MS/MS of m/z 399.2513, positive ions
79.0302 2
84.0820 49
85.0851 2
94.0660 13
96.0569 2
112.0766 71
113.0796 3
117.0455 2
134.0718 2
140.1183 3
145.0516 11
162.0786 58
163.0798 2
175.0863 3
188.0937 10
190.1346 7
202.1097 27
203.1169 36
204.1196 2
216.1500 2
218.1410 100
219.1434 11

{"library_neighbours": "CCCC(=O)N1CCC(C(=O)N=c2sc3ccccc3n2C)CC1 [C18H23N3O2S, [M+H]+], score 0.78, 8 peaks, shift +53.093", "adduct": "[M+H]+", "formula": "C21H30N6O2", "smiles": "c1cnc(-n2nc(C(C)(C)C)cc2NC(=O)C2CCN(C(=O)C(C)C)CC2)nc1", "instrument": "Bruker timsTOF Pro 2", "collision_energy": "60 eV", "ccs": "197.1"}
